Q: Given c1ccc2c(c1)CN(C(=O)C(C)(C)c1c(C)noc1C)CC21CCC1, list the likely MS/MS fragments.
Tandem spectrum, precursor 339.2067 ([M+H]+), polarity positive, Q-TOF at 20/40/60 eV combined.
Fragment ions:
m/z:
339.2074, 172.1126, 144.0812, 129.0701, 138.0919, 96.0808, 170.0968, 115.0543
Relative intensity:
100, 41, 39, 32, 29, 18, 11, 10
